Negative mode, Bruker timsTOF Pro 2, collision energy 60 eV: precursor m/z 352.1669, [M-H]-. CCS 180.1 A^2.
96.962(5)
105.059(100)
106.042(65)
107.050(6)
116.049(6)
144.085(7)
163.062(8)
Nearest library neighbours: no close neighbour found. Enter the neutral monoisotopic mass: 353.1739. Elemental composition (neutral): C20H23N3O3. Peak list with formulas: 107.050 C7H7O-; 105.059 C7H7N-. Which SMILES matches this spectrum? C1(C(N)=O)CC(C)N(Cc2cccc(OCC(N)=O)c2)c2ccccc21.
